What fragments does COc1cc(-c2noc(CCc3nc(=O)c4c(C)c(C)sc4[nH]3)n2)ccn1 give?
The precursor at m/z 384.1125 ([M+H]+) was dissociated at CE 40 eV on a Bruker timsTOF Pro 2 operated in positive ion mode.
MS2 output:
            Ion m/z  Relative intensity          assignment
===========================================================
            135.057                  11
            150.067                  19            C7H8N3O+
            151.051                  25
            154.033                  17
            164.054                   5
            166.033                  15
            189.049                   7           C10H9N2S+
            191.070                   7
            193.044                  23           C9H9N2OS+
            195.059                   3          C9H11N2OS+
            204.078                   7         C10H10N3O2+
            206.052                   8
            207.059                 100         C10H11N2OS+
            221.076                  20
            222.075                   4
            233.039                  11
            235.054                  45
            247.055                   4
            249.069                  24
            384.113                   9        C18H18N5O3S+
Collision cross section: 188.4
